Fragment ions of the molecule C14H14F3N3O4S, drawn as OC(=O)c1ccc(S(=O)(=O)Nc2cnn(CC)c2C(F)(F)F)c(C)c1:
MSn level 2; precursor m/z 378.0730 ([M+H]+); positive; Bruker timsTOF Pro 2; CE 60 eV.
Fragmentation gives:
77.039:33[C6H5+] 89.039:8[C7H5+] 90.015:12 90.046:10 91.055:14 97.016:24 107.049:17[C7H7O+] 111.026:10[C6H7S+] 117.026:36[C4H3F2N2+] 118.042:16 124.028:81 135.044:10[C8H7O2+] 137.033:20[C4H4F3N2+] 144.037:98[C5H4F2N3+] 164.043:100[C5H5F3N3+]
Ion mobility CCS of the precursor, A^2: 183.0
